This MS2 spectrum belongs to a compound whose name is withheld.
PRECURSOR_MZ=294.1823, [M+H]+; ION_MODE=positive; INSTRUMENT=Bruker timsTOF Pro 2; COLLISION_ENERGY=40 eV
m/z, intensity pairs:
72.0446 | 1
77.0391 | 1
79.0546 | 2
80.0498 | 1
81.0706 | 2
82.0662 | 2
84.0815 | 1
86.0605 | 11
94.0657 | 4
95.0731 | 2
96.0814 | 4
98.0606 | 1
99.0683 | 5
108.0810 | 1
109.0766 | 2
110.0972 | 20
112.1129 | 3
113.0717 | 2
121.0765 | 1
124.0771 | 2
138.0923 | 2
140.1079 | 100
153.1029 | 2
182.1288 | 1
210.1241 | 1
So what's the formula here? C15H23N3O3. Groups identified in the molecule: tertiary amine, morpholine. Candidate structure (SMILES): C1CC(c2nc(CN3CCOC(C4CC4)C3)no2)CCO1.
